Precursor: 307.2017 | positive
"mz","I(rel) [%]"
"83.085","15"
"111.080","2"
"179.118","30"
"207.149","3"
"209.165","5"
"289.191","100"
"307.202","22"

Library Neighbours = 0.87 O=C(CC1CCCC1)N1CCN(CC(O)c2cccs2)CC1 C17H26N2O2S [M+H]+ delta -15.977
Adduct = [M+H]+
Neutral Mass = 306.1943
Candidate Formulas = C17H26N2O3 (+0.3 ppm), C10H26N8OS (-2.0 ppm), C12H27ClN6O (+3.1 ppm), C14H27FN2O4 (-3.5 ppm), C11H27N6O2P (+3.6 ppm); 6 CHNOPSFCl formulas within 5 ppm
Formula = C17H26N2O3
Groups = amide; alcohol; tertiary amine; piperazine; furan
Smiles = O=C(C1CCCCC1)N1CCN(CC(O)c2ccco2)CC1
Instrument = Orbitrap ID-X
Collision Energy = NCE 20
